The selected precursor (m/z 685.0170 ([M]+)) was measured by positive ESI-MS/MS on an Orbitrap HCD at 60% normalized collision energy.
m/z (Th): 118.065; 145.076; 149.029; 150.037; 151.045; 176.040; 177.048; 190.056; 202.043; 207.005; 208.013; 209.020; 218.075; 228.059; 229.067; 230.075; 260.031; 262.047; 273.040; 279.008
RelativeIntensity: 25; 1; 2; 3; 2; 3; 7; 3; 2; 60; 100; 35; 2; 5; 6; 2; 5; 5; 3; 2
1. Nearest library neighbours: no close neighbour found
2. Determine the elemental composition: C22H22N8O8PS4+
3. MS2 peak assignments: 209.020 C9H9N2S2+, 207.005 C9H7N2S2+, 177.048 C9H9N2S+
4. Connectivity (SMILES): CCON=C(C(=O)NC1C(=O)N2C(C(=O)O)=C(Sc3nc(-c4cc[n+](C)cc4)cs3)CSC12)c1nsc(NP(=O)(O)O)n1
5. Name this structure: ceftaroline
